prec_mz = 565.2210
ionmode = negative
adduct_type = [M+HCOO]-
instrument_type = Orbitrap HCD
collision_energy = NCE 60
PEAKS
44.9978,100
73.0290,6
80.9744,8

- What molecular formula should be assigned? C28H37ClO7
- Compound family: Pregnane steroids
- What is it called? Beclomethasone dipropionate
- Annotated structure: CCC(=O)OCC(=O)C1(OC(=O)CC)C(C)CC2C3CCC4=CC(=O)C=CC4(C)C3(Cl)C(O)CC21C
